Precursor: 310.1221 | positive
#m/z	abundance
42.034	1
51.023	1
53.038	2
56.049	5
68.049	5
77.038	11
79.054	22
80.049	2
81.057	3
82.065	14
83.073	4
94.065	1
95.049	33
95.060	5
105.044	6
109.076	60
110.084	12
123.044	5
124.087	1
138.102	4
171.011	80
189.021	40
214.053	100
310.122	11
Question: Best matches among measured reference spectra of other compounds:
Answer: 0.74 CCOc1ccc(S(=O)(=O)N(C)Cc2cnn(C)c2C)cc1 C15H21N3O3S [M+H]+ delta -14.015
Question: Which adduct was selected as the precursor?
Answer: [M+H]+
Question: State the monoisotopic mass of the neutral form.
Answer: 309.1147
Question: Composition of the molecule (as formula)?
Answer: C14H19N3O3S
Question: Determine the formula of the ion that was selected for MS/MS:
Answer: C14H20N3O3S+
Question: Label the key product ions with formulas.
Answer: 214.053 C9H12NO3S+, 171.011 C7H7O3S+, 109.076 C6H9N2+
Question: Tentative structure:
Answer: COc1ccccc1S(=O)(=O)N(C)Cc1cnn(C)c1C
Question: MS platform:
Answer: Orbitrap ID-X
Question: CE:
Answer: merged NCE 20/30/60
